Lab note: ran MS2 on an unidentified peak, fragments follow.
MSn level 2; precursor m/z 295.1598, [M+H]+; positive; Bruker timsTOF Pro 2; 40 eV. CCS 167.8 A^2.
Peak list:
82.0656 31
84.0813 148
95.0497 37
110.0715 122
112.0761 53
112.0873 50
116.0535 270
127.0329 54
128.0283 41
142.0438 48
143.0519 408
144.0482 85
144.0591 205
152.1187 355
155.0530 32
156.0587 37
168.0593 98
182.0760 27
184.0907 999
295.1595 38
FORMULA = C14H22N4OS
NAME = 3-{[4-cyclopropyl-5-(propan-2-yl)-4H-1,2,4-triazol-3-yl]sulfanyl}azepan-2-one
SMILES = C1CCC(Sc2nnc(C(C)C)n2C2CC2)C(=O)NC1
